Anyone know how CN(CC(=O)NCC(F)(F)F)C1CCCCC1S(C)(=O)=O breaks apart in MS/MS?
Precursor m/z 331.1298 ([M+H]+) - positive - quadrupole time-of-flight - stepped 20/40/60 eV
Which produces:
Ion m/z	norm. int.
79.054	10
81.001	9
81.070	28
84.081	2
124.113	9
171.075	11
204.106	81
206.103	5
251.137	3
331.131	100
Ion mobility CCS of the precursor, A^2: 168.7
